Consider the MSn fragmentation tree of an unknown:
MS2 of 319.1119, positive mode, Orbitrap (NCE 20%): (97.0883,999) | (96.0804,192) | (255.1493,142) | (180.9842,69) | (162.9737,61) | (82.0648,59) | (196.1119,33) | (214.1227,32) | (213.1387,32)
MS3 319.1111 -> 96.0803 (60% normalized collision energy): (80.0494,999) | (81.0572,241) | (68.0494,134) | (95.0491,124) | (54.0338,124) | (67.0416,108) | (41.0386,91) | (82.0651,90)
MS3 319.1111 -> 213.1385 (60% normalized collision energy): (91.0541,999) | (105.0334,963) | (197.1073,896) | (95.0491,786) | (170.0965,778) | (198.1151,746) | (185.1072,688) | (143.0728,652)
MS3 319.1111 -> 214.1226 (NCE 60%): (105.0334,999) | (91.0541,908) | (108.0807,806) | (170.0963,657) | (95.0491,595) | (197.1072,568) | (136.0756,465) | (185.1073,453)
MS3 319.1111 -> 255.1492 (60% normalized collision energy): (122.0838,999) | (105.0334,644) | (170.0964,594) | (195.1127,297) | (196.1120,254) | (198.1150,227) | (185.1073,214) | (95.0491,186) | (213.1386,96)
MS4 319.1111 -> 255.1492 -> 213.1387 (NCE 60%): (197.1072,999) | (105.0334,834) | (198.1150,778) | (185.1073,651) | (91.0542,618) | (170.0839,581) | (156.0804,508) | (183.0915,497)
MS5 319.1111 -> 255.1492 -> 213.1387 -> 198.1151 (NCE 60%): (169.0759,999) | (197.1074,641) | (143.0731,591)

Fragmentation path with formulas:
C16H19N2O3S+ -(C10H9NO3S)-> C6H10N+
1. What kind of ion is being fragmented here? [M+H]+
2. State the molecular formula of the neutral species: C16H18N2O3S
3. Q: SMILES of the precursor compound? Cc1nc(S(=O)(=O)N2CCCC3CC32)c(-c2ccccc2)o1
